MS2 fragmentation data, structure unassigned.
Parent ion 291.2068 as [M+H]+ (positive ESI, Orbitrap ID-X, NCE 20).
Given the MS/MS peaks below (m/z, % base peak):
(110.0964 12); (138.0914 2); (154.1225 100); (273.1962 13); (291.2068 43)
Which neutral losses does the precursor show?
H2O (water) to 273.1962
Suggest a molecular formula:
C17H26N2O2
Can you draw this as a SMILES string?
CCc1ccc(O)c(NC(=O)CC(C)C2CCCNC2)c1
